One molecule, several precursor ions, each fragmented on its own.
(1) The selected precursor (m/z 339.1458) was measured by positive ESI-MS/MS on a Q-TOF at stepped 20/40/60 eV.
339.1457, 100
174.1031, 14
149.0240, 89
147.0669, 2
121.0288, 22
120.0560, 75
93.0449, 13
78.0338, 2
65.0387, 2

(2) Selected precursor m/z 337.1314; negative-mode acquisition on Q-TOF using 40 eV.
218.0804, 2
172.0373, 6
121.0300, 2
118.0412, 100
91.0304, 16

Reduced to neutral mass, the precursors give 338.1385 from 339.1458 as [M+H]+; 338.1387 from 337.1314 as [M-H]-.
Formula: C18H18N4O3
Fragments: from the [M-H]- precursor, 118.0412 C6H4N3-
Smiles: CC(C)C(NC(=O)c1ccc2c(c1)OCO2)c1nnc2ccccn12
Name: N-(2-methyl-1-{[1,2,4]triazolo[4,3-a]pyridin-3-yl}propyl)-1,3-dioxaindane-5-carboxamide
